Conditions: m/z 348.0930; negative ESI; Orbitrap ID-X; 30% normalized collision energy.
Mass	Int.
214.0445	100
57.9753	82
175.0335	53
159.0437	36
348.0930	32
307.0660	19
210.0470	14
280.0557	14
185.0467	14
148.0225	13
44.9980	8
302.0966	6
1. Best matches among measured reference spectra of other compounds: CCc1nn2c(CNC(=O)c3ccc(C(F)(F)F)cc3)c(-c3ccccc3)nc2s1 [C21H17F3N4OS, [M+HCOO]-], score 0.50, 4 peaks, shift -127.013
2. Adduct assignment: [M-H]-
3. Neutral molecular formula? C18H15N5OS
4. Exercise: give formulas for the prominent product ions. 214.0445 C11H8N3S-
5. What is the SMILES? Cc1nn2c(CNC(=O)c3cccnc3)c(-c3ccccc3)nc2s1
6. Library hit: N-({2-METHYL-6-PHENYLIMIDAZO[2,1-B][1,3,4]THIADIAZOL-5-YL}METHYL)PYRIDINE-3-CARBOXAMIDE
